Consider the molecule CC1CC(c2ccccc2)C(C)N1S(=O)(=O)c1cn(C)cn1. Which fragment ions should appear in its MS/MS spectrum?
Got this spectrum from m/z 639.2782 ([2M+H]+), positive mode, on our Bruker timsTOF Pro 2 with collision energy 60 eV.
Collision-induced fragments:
Abundant: [117.070 [C9H9+],145.007 [C4H5N2O2S+],159.117 [C12H15+],162.033 [C4H8N3O2S+],188.049 [C6H10N3O2S+]]
Less abundant: [105.071 [C8H9+]]
Low abundance: [132.081 [C9H10N+],145.102 [C11H13+]]
CCS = 242.3
